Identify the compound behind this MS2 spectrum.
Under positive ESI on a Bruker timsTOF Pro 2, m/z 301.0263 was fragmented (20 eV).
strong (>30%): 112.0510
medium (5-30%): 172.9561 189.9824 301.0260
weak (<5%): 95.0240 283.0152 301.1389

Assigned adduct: [M+H]+. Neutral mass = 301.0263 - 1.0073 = 300.0190 Da.
Got 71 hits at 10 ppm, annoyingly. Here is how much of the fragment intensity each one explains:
C9H8F4N2O3S -0.5 ppm, 100%
C8H9N6O3PS -1.4 ppm, 100%
C9H9ClN6O2S -2.0 ppm, 100%
C11H10Cl2N4O2 +3.1 ppm, 100%
Parsimony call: C11H10Cl2N4O2 (+3.1 ppm, RDBE 8) beats C9H8F4N2O3S, which covers the fragments equally but needs more heteroatom kinds.
Top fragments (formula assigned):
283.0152 C11H9Cl2N4O+, loss of water (H2O)
189.9824 C7H6Cl2NO+, loss of C4H5N3O
172.9561 C7H3Cl2O+, loss of C4H8N4O
112.0510 C4H6N3O+, loss of C7H5Cl2NO
Cleaved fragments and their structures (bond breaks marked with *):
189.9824 *NC(=O)c1cc(Cl)ccc1Cl
172.9561 *C(=O)c1cc(Cl)ccc1Cl
112.0510 *CCc1nnc(N)o1
Verdict: N-[2-(5-amino-1,3,4-oxadiazol-2-yl)ethyl]-2,5-dichlorobenzamide, formula C11H10Cl2N4O2, SMILES Nc1nnc(CCNC(=O)c2cc(Cl)ccc2Cl)o1.
